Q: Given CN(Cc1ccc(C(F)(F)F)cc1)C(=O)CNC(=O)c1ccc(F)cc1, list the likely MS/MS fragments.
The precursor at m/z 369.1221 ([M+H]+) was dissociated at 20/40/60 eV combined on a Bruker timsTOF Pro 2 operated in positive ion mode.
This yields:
#Peak m/z, int, ion
75.023, 0.02, C6H3+
95.029, 0.21, C6H4F+
109.045, 0.04, C7H6F+
123.024, 1.00, C7H4FO+
152.051, 0.13, C8H7FNO+
159.042, 0.51, C8H6F3+
180.046, 0.21, C9H7FNO2+
190.084, 0.57, C9H11F3N+
Collision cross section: 180.1
